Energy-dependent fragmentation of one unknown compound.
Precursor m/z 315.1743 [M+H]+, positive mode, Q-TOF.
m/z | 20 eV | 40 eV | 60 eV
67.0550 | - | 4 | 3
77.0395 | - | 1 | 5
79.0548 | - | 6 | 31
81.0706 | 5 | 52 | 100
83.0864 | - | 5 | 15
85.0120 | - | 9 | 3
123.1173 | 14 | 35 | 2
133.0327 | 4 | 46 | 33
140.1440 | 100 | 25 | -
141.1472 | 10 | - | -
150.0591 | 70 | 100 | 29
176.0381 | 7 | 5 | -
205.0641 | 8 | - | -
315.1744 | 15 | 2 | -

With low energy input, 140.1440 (C9H18N+) is the prominent product ion; with high energy input, 81.0706 (C6H9+) is.
Product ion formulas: 150.0591 C5H12NO2S+, 140.1440 C9H18N+, 133.0327 C5H9O2S+, 123.1173 C9H15+, 83.0864 C6H11+, 81.0706 C6H9+, 79.0548 C6H7+. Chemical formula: C15H26N2O3S. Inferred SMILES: O=C(NCC1CCCS1(=O)=O)NC1CC1C1CCCCC1.
